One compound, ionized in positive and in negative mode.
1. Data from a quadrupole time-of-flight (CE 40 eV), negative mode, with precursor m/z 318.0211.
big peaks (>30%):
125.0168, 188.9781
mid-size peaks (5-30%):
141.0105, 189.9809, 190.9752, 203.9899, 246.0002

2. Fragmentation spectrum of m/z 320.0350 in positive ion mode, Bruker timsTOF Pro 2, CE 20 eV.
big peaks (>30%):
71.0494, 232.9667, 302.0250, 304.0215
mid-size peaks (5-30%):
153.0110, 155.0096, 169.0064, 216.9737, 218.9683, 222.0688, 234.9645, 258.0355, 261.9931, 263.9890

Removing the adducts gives 319.0284 from 318.0211 as [M-H]-, 319.0277 from 320.0350 as [M+H]+.
1. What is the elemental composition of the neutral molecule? C12H14ClNO5S
2. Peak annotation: from the [M+H]+ precursor, 302.0250 C12H13ClNO4S+, 232.9667 C8H6ClO4S+, 216.9737 C8H6ClO3S+, 153.0110 C8H6ClO+, 71.0494 C4H7O+
3. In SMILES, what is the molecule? Cc1c(Cl)cc(S(=O)(=O)N2CCC2CO)cc1C(=O)O
